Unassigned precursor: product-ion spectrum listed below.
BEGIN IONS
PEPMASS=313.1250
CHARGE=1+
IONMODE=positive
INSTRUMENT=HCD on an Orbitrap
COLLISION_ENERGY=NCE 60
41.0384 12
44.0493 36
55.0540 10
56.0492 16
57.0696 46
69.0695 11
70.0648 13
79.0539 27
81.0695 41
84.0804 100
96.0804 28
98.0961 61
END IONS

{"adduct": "[M+H]+", "neutral_mass": "312.1177", "precursor_ion": "C11H25N2O4S2+", "formula": "C11H24N2O4S2", "smiles": "C(CCC)S(=O)(=O)N1CCCCC1CNS(C)(=O)=O"}
